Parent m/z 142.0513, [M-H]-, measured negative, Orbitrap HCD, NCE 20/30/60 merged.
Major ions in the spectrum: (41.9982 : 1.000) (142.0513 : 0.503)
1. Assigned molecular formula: C6H9NO3
2. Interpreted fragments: 41.9982 CNO-
3. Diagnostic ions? 41.9982 = cyanate
4. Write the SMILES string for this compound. O=C(O)CC1CCC(=O)N1
